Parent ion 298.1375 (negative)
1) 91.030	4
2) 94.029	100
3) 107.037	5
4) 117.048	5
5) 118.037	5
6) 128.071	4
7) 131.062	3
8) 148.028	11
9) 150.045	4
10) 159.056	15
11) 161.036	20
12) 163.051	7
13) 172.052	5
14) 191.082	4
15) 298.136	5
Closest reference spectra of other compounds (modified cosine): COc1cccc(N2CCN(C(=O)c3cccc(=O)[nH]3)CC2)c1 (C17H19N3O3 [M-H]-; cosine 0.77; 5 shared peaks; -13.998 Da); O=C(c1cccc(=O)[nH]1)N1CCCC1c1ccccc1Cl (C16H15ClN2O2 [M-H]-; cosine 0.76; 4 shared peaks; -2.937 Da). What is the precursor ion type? [M-H]-. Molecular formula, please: C14H19F2N3O2. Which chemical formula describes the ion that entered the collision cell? C14H18F2N3O2-. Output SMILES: CCC1CN(C(=O)c2cccc(=O)[nH]2)CCN1CC(F)F. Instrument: Bruker timsTOF Pro 2. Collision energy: 40 eV. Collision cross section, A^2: 176.8.
